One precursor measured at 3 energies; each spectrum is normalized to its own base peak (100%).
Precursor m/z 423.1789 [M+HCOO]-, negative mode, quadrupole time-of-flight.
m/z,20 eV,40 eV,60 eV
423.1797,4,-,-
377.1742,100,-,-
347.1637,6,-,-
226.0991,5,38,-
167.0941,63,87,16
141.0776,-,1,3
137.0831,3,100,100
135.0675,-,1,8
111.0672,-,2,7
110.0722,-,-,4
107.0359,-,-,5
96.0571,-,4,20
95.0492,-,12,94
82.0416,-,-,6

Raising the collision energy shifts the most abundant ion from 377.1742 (C20H21N6O2-) to 137.0831 (C6H9N4-).
FRAGMENTS	377.1742 C20H21N6O2-; 226.0991 C13H12N3O-; 167.0941 C7H11N4O-; 137.0831 C6H9N4-; 96.0571 C4H6N3-
FORMULA	C20H22N6O2
SMILES	O=C(NCc1ccc(-c2ccncc2)cc1)NCc1nnc2n1CCOCC2
NAME	1-{[4-(pyridin-4-yl)phenyl]methyl}-3-({5H,6H,8H,9H-[1,2,4]triazolo[4,3-d][1,4]oxazepin-3-yl}methyl)urea
